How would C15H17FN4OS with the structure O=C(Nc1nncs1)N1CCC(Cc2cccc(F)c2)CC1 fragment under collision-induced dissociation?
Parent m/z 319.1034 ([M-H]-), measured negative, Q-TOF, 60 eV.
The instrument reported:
260.121; 100 / 109.046; 49 / 135.061; 48 / 150.068; 45 / 68.003; 9 / 151.076; 5 / 96.021; 3 / 133.051; 3
